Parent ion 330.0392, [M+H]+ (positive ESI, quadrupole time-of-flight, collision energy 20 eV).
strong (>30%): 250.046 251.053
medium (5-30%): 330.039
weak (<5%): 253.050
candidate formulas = C14H16ClNO2S2 (+2.5 ppm), C11H12Cl2F3N3O (+3.0 ppm), C12H12FN3O3S2 (+4.6 ppm); 97 CHNOPSFCl formulas within 10 ppm
formula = C14H16ClNO2S2
smiles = Cc1sc(C(C)(C)S(C)(=O)=O)nc1-c1ccc(Cl)cc1
name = 4-(4-chlorophenyl)-2-(2-methanesulfonylpropan-2-yl)-5-methyl-1,3-thiazole
